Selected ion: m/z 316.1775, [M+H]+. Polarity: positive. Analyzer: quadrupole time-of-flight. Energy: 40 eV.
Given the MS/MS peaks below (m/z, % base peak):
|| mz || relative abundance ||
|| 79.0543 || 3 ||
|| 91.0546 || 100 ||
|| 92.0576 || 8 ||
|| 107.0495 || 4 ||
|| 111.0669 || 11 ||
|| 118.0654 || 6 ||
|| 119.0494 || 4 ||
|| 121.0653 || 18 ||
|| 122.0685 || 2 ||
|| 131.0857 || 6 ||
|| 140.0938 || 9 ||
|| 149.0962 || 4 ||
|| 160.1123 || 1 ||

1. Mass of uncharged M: 315.1695
2. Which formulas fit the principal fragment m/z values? 140.0938 C5H10N5+; 111.0669 C4H7N4+; 91.0546 C7H7+
3. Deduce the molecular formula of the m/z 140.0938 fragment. C5H10N5+
4. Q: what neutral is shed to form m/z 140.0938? C11H12O2
5. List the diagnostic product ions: 91.0546 = benzyl/tropylium
6. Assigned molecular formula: C16H21N5O2
7. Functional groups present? carboxylic acid, secondary amine, benzene ring
8. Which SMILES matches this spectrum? CC(C)(C(=O)O)C(NCc1nnnn1C1CC1)c1ccccc1
9. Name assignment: 3-{[(1-cyclopropyl-1H-1,2,3,4-tetrazol-5-yl)methyl]amino}-2,2-dimethyl-3-phenylpropanoic acid
